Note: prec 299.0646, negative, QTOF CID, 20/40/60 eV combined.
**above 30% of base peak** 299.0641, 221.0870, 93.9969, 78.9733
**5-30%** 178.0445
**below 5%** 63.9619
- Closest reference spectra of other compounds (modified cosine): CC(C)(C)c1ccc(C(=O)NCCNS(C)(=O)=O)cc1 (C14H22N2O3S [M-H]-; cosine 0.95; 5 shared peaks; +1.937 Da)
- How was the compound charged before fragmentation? [M-H]-
- Composition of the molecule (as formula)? C11H16N4O2S2
- Assigned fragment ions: 221.0870 C10H13N4S-; 178.0445 C8H8N3S-; 93.9969 CH4NO2S-; 78.9733 HNO2S-
- Substructures: sulfonamide, thiophene, pyrimidine
- Write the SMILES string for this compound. Cc1nc(NCCNS(C)(=O)=O)c2c(C)csc2n1
- Name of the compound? N-[2-({2,5-dimethylthieno[2,3-d]pyrimidin-4-yl}amino)ethyl]methanesulfonamide
